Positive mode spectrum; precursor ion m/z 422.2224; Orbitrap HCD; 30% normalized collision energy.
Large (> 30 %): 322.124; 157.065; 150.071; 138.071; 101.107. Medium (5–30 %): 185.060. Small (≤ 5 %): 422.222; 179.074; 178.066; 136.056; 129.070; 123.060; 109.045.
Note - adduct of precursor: [M+H]+. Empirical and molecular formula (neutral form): C25H28FN3O2. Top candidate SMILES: CN1CCN(C(CNC(=O)COc2ccc3ccccc3c2)c2ccc(F)cc2)CC1.
